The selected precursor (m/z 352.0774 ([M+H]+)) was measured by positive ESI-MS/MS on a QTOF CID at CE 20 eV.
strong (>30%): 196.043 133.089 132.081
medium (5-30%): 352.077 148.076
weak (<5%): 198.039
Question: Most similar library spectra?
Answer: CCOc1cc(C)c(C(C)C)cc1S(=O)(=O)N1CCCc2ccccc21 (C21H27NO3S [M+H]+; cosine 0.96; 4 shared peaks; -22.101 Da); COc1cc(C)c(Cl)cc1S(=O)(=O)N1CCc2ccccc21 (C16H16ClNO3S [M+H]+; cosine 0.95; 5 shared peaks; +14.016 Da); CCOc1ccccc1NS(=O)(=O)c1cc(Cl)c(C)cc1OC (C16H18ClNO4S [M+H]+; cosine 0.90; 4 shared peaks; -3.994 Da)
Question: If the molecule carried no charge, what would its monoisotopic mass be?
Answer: 351.0696
Question: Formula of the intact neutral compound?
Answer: C17H18ClNO3S
Question: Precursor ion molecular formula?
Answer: C17H19ClNO3S+
Question: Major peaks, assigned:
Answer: 196.043 C9H10NO2S+; 133.089 C9H11N+; 132.081 C9H10N+
Question: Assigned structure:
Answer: c1c(C)c(Cl)cc(S(=O)(=O)N2CCCc3ccccc32)c1OC
